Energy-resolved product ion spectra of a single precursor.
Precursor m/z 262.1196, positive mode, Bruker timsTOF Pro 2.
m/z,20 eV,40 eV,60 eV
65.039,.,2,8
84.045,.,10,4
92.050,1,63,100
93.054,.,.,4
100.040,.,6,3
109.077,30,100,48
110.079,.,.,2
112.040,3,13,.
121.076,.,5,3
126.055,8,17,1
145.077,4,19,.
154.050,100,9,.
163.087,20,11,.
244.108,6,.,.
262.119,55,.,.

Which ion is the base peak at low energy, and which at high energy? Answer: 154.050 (C7H8NO3+) and 92.050 (C6H6N+), respectively.
Q: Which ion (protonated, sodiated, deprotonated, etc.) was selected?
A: [M+H]+
Q: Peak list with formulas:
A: 163.087 C9H11N2O+; 154.050 C7H8NO3+; 145.077 C9H9N2+; 126.055 C6H8NO2+; 112.040 C5H6NO2+; 109.077 C6H9N2+; 92.050 C6H6N+; 84.045 C4H6NO+
Q: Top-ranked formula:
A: C13H15N3O3
Q: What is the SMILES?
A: Cc1cccc(NC(=O)CCN2C(=O)CCC2=O)n1
Q: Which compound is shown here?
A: 3-(2,5-dioxopyrrolidin-1-yl)-N-(6-methylpyridin-2-yl)propanamide
